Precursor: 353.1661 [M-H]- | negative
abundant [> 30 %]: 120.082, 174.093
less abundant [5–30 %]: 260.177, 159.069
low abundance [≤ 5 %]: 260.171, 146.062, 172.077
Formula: C16H26N4O3S
Precursor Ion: C16H25N4O3S-
Smiles: CCc1ccc(NC(=O)C(C)N2CCN(S(=O)(=O)NC)CC2)cc1
Instrument: Bruker timsTOF Pro 2
Collision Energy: 60 eV
Ccs: 189.8
